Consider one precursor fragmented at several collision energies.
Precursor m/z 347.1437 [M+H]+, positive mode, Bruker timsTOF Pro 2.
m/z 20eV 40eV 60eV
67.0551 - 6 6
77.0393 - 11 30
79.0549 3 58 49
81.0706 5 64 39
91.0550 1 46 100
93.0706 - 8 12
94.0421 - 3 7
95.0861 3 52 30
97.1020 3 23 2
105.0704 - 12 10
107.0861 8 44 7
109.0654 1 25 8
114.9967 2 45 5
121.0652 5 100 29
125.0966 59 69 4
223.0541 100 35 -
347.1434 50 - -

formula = C18H22N2O3S
smiles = COc1ccccc1Cc1nnc(SCC23CCCC2CCO3)o1
